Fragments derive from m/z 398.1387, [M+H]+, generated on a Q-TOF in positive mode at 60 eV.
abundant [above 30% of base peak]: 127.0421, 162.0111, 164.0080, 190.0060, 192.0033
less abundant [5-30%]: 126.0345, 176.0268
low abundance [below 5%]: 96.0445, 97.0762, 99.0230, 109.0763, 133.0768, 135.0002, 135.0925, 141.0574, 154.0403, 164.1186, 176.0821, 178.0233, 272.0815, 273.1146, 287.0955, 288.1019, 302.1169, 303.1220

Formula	C20H20ClN5O2
Smiles	Cc1c(C2C(NC(=O)c3c(Cl)ccc4ccncc34)CC(=O)N2C)cnn1C
